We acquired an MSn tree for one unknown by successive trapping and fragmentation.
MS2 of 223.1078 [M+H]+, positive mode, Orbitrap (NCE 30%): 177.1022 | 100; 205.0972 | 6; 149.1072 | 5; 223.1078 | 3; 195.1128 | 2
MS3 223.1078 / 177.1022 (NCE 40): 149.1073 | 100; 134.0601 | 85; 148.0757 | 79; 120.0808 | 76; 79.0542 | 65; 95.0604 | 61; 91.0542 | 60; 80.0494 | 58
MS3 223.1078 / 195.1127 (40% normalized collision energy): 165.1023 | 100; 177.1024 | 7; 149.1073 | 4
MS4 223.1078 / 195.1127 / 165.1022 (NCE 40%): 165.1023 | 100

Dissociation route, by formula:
C11H15N2O3+, minus CH2O2 gives C10H13N2O+
C11H15N2O3+, minus CO gives C10H15N2O2+, minus CH2O gives C9H13N2O+
1. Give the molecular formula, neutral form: C11H14N2O3
2. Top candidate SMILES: O=C(O)Cn1nc2c(cc1=O)CCCCC2
